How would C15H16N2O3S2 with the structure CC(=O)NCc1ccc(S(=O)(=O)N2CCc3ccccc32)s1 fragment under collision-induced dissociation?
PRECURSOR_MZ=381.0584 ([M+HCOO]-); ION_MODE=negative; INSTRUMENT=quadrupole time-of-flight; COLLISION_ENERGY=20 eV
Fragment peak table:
mz[118.0663] = 10
mz[152.0171] = 22
mz[152.0200] = 7
mz[182.0271] = 21
mz[217.9942] = 10
mz[264.0165] = 10
mz[335.0523] = 100
Collision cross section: 177.6
